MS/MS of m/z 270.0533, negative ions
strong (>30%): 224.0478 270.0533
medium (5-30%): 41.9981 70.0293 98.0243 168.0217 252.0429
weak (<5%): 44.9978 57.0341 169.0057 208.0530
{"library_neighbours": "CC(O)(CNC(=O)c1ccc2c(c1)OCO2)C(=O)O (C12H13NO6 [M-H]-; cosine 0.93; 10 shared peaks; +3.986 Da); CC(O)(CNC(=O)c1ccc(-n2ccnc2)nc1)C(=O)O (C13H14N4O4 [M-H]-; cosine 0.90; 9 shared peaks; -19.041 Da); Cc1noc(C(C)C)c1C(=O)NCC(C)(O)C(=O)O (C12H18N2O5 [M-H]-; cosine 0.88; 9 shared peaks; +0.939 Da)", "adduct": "[M-H]-", "candidate_formulas": "C9H16F2NO2PS (-0.6 ppm), C7H15Cl2N5O2 (+1.1 ppm), C12H14ClNO4 (-2.1 ppm); 15 CHNOPSFCl formulas within 5 ppm", "formula": "C12H14ClNO4", "fragments": "224.0478 C11H11ClNO2-, 168.0217 C8H7ClNO-, 41.9981 CNO-", "neutral_losses": "CH2O2 (formic acid (or H2O + CO)) to 224.0478", "smiles": "Cc1ccc(C(=O)NCC(C)(O)C(=O)O)cc1Cl", "instrument": "Orbitrap ID-X", "collision_energy": "merged NCE 20/30/60"}
